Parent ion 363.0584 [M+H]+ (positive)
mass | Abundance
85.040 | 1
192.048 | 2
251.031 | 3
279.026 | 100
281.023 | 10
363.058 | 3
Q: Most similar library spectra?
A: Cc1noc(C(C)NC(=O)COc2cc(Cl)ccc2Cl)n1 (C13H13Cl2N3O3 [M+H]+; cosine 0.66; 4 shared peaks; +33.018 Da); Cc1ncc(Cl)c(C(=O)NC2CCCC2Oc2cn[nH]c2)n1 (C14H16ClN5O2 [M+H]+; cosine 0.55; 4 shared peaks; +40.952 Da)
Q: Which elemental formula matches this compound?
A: C15H14N4O3S2
Q: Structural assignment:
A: C1CCc2c(sc3nc(SCC(=O)Nc4ccon4)[nH]c(=O)c23)C1
Q: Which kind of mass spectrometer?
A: Bruker timsTOF Pro 2
Q: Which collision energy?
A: 20 eV
Q: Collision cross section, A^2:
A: 181.0
